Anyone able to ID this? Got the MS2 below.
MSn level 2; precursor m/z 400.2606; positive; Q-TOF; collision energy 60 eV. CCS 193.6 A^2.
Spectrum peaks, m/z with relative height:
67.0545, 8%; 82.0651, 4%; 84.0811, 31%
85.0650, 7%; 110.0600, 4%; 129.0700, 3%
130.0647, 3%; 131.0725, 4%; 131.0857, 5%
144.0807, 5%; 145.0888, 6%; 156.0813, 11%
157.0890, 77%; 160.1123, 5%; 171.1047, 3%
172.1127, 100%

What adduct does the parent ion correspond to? [M+H]+. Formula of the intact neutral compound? C23H33N3O3. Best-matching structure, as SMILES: Cc1ccc2c(CCNC(=O)N3CCC(OCC4CCCO4)CC3)cn(C)c2c1.
